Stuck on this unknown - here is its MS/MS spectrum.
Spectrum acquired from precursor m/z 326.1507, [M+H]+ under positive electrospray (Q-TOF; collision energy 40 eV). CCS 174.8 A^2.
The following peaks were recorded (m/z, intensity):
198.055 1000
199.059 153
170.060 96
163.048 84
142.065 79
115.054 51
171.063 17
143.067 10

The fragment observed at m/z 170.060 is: C11H8NO+. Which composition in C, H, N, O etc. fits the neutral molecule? C18H19N3O3. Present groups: amide; benzene ring; pyridine; pyrrolidine. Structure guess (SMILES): c1cccc(Oc2cccnc2C(=O)N2CCC(CC(N)=O)C2)c1.
